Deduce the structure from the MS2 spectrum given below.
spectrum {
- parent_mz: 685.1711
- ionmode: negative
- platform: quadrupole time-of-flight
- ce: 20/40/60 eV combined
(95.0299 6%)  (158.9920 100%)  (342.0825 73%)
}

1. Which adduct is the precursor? [2M-H]-
2. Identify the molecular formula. C15H18FNO5S
3. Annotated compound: 1-[3-(4-fluorobenzenesulfonyl)butanoyl]pyrrolidine-3-carboxylic acid
4. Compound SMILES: CC(CC(=O)N1CCC(C(=O)O)C1)S(=O)(=O)c1ccc(F)cc1
